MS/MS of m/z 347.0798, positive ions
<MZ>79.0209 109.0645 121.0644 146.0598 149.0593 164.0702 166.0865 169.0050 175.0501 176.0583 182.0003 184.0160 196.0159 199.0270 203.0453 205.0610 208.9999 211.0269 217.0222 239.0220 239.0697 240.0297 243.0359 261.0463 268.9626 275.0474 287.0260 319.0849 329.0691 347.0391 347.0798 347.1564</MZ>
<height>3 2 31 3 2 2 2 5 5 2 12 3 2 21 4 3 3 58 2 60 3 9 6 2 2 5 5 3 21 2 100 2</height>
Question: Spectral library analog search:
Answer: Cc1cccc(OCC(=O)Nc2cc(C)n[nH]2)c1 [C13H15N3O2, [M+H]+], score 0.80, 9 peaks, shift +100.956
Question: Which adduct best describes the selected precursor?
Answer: [M+H]+
Question: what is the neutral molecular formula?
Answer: C17H15ClN2O4
Question: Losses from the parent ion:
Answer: H2O (water) to 329.0691
Question: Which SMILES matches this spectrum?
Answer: Cc1ccc(OCC(=O)NN=Cc2cc3c(cc2Cl)OCO3)cc1
Question: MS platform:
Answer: Orbitrap ID-X
Question: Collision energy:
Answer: NCE 20
